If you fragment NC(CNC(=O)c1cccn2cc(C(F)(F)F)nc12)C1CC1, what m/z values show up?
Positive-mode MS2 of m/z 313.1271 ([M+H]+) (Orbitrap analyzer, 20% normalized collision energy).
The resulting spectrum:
(67.0539,12%) (C5H7+)
(212.0431,2%) (C9H5F3N3+)
(230.0534,8%) (C9H7F3N3O+)
(231.0375,13%)
(242.0534,7%) (C10H7F3N3O+)
(278.0900,14%) (C14H11F3N3+)
(295.1166,11%) (C14H14F3N4+)
(296.1006,100%) (C14H13F3N3O+)
(313.1277,2%) (C14H16F3N4O+)
